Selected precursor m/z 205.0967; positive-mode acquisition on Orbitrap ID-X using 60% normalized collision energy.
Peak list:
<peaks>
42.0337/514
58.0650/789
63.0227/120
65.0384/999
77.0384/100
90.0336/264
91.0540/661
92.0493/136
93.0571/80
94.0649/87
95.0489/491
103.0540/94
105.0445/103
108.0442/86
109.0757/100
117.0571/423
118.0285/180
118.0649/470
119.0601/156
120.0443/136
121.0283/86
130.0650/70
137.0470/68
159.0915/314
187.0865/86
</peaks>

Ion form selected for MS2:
[M+H]+
Neutral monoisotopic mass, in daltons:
204.0899
Determine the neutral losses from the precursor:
CH2O2 (formic acid (or H2O + CO)) to 159.0915
Substructure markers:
77.0384 = phenyl
Which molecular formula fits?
C11H12N2O2
Compute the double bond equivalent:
7
What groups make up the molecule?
carboxylic acid, aniline nitrogen, benzene ring
Q: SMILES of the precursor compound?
CC1=NN(c2ccc(C(=O)O)cc2)CC1
